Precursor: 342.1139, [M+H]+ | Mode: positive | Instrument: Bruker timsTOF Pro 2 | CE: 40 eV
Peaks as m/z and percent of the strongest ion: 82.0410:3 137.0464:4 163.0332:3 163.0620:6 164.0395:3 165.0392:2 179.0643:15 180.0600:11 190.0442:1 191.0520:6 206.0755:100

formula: C15H15N7OS
name: 3-[1-({6-ethylthieno[2,3-d]pyrimidin-4-yl}amino)ethyl]-7H,8H-[1,2,4]triazolo[4,3-a]pyrazin-8-one
smiles: CCc1cc2c(NC(C)c3nnc4c(=O)[nH]ccn34)ncnc2s1
